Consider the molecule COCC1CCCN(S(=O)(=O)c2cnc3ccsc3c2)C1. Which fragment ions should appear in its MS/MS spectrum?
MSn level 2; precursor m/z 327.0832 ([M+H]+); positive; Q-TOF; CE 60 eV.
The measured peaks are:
| m/z | rel. int. | ion |
|---|---|---|
| 78.0340 | 9 |  |
| 80.0494 | 14 | C5H6N+ |
| 90.0342 | 10 |  |
| 91.0415 | 7 |  |
| 92.0497 | 15 | C6H6N+ |
| 96.0812 | 36 | C6H10N+ |
| 106.9953 | 7 |  |
| 108.0030 | 7 |  |
| 109.0111 | 13 |  |
| 123.0139 | 14 |  |
| 124.0221 | 24 |  |
| 134.0065 | 89 | C7H4NS+ |
| 135.0140 | 100 | C7H5NS+ |
| 136.0216 | 54 | C7H6NS+ |
| 137.0098 | 6 |  |
| 151.0086 | 5 |  |
Collision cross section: 174.0
